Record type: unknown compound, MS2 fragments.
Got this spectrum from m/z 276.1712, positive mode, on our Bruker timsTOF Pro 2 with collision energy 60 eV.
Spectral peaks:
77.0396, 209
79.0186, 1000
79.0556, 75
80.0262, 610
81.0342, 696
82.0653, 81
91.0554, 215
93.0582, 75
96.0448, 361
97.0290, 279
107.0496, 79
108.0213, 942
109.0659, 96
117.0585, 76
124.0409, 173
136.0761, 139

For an [M+H]+ ion, the uncharged species has mass 276.1712 - 1.0073 = 275.1639 Da.
Neutral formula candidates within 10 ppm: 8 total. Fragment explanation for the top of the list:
C8H21N9S -0.5 ppm, 69%
C15H21N3O2 +2.0 ppm, 100%
C12H22FN3O3 -2.2 ppm, 63%
C10H22ClN7 +5.1 ppm, 86%
C8H18FN9O +7.6 ppm, 78%
Chosen: C15H21N3O2. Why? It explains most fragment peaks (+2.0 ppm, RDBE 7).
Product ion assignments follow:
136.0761 C8H10NO+, loss of C7H12N2O
124.0409 C6H6NO2+, loss of C9H16N2
97.0290 C5H5O2+, loss of C10H17N3
96.0448 C5H6NO+, loss of C10H16N2O
82.0653 C5H8N+, loss of C10H14N2O2
81.0342 C5H5O+, loss of C10H17N3O
79.0186 C5H3O+, loss of C10H19N3O
Substructure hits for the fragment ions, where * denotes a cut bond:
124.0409 *Cc1ccc(C(=O)N*)o1
97.0290 *C(=O)c1ccc(*)o1
96.0448 *CC(CC)NC(*)=O
82.0653 *C(CC)CC#N
Final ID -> CCC(CC#N)NC(=O)c1ccc(CN2CCCC2)o1 | C15H21N3O2
